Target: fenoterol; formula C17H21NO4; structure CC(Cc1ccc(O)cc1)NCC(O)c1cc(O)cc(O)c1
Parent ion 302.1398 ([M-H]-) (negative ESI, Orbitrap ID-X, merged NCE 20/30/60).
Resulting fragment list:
m/z (Th),I(rel),assignment
41.0029,3,C2HO-
67.0184,2,C4H3O-
69.0341,7,C4H5O-
93.0341,3,C6H5O-
95.0498,12,C6H7O-
97.0291,20,
109.0291,4,C6H5O2-
110.0243,2,
113.0605,2,C6H9O2-
121.0290,2,C7H5O2-
137.0239,22,C7H5O3-
138.0317,10,C7H6O3-
139.0395,58,C7H7O3-
168.0659,7,C8H10NO3-
302.1386,100,C17H20NO4-
